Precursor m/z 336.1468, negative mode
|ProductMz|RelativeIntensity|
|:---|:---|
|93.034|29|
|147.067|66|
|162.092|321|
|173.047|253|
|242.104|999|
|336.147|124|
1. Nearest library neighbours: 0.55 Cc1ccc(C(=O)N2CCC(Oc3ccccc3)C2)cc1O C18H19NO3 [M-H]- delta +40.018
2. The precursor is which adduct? [M-H]-
3. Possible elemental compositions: C18H19N5O2 (+0.6 ppm), C12H24ClF4N3O (-1.0 ppm), C14H27NO6S (-5.4 ppm), C16H18F3N5 (+7.8 ppm); 37 CHNOPSFCl formulas within 10 ppm
4. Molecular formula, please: C18H19N5O2
5. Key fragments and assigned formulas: 242.104 C12H12N5O-, 173.047 C8H5N4O-, 162.092 C10H12NO-
6. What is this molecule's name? 2-(4-hydroxyphenyl)-N-{2-methyl-[1,2,4]triazolo[1,5-a]pyridin-6-yl}pyrrolidine-1-carboxamide
7. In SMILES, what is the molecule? Cc1nc2ccc(NC(=O)N3CCCC3c3ccc(O)cc3)cn2n1
8. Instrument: Bruker timsTOF Pro 2
9. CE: 20 eV
10. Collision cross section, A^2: 210.8
